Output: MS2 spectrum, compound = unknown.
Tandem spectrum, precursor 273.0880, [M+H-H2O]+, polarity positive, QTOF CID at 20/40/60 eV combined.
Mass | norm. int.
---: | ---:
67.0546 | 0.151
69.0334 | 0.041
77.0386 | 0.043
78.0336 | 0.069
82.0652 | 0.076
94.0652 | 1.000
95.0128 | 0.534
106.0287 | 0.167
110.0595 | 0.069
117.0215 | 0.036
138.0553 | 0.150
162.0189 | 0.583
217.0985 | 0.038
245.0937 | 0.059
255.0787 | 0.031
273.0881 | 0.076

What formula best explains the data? C14H14N2O5
Elucidated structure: c1ccoc1-c1cc(C(=O)N2CCCC(C(=O)O)C2)no1
